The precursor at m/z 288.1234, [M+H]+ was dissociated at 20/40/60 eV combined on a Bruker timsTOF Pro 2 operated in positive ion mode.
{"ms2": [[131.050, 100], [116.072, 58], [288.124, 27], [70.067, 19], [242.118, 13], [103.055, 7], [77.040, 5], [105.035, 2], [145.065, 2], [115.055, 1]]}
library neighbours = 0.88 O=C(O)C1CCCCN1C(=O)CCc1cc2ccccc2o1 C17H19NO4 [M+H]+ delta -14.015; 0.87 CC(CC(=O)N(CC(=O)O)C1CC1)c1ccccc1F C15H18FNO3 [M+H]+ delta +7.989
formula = C16H17NO4
diagnostic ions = 77.040 = phenyl, 70.067 = pyrrolinium (proline/pyrrolidine immonium)
smiles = O=C(O)C1CCCN1C(=O)CCc1cc2ccccc2o1
